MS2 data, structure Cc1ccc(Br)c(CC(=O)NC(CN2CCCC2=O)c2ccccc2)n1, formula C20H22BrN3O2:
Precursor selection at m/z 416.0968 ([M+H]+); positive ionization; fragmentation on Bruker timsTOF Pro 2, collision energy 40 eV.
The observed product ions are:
188.1073:999[C12H14NO+] 211.9708:587[C8H7BrNO+] 183.9760:411[C7H7BrN+] 170.0969:39[C12H12N+] 160.1126:38[C11H14N+] 105.0582:37[C7H7N+] 120.0813:33[C8H10N+] 171.0815:26[C12H11O+] 159.0809:21[C11H11O+]
